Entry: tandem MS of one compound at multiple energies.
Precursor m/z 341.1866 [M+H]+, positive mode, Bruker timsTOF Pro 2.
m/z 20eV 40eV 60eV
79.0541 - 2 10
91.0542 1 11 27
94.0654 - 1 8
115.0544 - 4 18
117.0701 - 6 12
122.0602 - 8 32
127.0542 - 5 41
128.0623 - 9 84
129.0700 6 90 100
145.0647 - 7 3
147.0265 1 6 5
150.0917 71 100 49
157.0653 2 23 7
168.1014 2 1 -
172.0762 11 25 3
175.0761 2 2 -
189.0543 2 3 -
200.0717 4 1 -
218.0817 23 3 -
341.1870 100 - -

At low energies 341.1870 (C20H25N2O3+) dominates the spectrum; 129.0700 (C10H9+) does so at high energies.
fragments	218.0817 C12H12NO3+, 172.0762 C11H10NO+, 157.0653 C11H9O+, 150.0917 C9H12NO+, 129.0700 C10H9+, 128.0623 C10H8+, 127.0542 C10H7+, 122.0602 C7H8NO+
formula	C20H24N2O3
smiles	CCn1c(C)cc(C(=O)N2CC(C(=O)O)C(c3ccccc3)C2)c1C
